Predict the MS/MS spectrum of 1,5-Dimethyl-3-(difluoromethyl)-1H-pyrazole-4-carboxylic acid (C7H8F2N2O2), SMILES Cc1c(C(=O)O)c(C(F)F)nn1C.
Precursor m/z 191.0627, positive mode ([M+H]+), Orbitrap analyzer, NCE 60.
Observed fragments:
(41.0385 2%) (42.0336 3%) (52.0305 3%) (56.0492 100%) (65.0382 3%) (67.0177 2%) (82.0285 2%) (123.0549 19%) [C6H7N2O+] (127.0660 3%) [C6H8FN2+] (151.0498 9%) [C7H7N2O2+]
